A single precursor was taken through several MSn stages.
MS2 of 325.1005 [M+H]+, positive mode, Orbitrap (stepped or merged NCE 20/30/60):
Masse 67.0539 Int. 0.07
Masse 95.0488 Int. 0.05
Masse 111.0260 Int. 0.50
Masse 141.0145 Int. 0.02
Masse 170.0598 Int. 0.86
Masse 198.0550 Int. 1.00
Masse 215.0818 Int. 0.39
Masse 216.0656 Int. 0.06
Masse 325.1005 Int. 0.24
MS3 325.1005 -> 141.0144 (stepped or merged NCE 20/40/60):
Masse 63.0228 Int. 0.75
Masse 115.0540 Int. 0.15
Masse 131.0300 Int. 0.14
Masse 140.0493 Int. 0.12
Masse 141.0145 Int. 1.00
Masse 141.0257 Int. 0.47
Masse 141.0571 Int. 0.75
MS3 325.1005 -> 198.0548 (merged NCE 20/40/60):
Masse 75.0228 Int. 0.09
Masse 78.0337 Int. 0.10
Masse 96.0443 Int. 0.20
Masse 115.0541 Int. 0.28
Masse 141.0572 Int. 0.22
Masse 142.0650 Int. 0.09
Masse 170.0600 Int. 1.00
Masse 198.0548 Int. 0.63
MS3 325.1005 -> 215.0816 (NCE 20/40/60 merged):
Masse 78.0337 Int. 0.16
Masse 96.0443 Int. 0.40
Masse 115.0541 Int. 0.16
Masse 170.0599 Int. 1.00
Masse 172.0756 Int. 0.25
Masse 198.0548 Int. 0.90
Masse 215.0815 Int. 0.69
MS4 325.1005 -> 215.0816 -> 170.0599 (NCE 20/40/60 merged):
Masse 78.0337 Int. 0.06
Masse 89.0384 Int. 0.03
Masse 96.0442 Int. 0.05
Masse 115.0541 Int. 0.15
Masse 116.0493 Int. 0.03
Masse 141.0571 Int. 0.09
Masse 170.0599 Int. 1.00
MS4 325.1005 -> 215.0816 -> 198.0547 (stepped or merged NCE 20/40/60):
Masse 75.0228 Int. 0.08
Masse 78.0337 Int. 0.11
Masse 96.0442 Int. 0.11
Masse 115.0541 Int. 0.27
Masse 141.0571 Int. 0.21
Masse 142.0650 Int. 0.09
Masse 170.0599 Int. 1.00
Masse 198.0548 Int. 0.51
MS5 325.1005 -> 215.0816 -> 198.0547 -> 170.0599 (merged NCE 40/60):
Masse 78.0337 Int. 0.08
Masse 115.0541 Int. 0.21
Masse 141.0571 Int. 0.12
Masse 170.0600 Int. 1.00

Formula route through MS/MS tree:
C18H17N2O2S+ -(C6H9NS)-> C12H8NO2+
C18H17N2O2S+ -(C6H6S)-> C12H11N2O2+ -(CH3NO)-> C11H8NO+
C18H17N2O2S+ -(C6H6S)-> C12H11N2O2+ -(H3N)-> C12H8NO2+ -(CO)-> C11H8NO+
FORMULA	C18H16N2O2S
SMILES	O=C(NCCc1cccs1)c1cccc(Oc2ccccn2)c1
